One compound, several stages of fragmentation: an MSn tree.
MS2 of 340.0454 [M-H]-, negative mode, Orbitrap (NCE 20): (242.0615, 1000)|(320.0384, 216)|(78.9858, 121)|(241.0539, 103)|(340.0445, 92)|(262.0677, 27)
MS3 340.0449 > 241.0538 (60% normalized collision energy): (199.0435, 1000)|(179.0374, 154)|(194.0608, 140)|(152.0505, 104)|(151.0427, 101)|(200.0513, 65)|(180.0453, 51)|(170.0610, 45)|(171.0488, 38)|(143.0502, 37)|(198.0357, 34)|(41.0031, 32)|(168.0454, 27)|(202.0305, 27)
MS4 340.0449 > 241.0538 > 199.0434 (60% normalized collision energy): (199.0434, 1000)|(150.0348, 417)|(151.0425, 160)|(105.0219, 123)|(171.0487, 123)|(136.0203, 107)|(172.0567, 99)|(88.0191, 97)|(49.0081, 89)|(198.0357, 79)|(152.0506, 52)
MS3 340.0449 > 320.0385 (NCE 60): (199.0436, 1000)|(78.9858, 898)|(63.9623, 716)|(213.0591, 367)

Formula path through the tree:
C15H12F2NO4S- -(CH4FO2S)-> C14H8FNO2- -(C2H2O)-> C12H6FNO-
C15H12F2NO4S- -(FH)-> C15H11FNO4S-
- Which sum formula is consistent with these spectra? C15H13F2NO4S
- Compound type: Diphenylethers
- Proposed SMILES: CC(=O)c1ccc(NS(C)(=O)=O)c(Oc2ccc(F)cc2F)c1
